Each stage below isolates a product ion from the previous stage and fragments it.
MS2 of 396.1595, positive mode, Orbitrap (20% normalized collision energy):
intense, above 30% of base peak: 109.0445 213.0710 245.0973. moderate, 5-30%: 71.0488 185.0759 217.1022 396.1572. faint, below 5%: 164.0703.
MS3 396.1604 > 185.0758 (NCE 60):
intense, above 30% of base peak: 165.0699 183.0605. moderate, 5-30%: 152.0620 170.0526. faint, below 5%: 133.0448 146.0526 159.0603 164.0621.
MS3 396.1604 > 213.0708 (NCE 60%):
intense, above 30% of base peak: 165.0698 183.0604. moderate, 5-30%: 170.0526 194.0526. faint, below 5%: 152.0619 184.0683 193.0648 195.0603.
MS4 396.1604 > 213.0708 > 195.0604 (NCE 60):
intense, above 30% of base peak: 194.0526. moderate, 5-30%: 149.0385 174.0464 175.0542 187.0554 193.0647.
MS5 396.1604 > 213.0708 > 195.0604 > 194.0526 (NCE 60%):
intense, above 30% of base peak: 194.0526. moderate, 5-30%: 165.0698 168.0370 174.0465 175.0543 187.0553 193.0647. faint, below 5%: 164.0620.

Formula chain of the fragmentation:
C23H23FNO4+ -(C10H13NO4)-> C13H10F+
C23H23FNO4+ -(C9H13NO3)-> C14H10FO+ -(H2O)-> C14H8F+ -(H)-> C14H7F+
1. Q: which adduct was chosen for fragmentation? [M+H]+
2. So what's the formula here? C23H22FNO4
3. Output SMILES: COc1cccc(CNCc2ccc(C(=O)O)cc2)c1OCc1ccccc1F
